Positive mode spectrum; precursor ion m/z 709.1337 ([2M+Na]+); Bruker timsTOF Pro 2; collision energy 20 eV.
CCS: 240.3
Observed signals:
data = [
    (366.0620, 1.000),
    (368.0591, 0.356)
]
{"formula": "C17H14ClN3O3"}
